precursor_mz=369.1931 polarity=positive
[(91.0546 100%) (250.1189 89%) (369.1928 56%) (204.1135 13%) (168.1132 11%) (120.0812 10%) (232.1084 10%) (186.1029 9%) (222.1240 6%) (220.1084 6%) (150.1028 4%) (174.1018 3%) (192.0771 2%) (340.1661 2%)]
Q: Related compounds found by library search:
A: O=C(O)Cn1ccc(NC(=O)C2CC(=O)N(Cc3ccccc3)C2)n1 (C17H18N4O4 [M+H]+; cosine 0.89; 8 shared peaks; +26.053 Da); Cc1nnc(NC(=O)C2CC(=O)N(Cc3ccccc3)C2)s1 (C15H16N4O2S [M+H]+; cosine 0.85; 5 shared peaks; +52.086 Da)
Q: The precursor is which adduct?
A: [M+H]+
Q: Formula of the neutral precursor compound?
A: C20H24N4O3
Q: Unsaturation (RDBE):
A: 11
Q: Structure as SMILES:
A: O=C(Nc1cc(C2CCOCC2)[nH]n1)C1CC(=O)N(Cc2ccccc2)C1
Q: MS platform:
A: Bruker timsTOF Pro 2
Q: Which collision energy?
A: 20/40/60 eV combined
Q: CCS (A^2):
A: 190.5
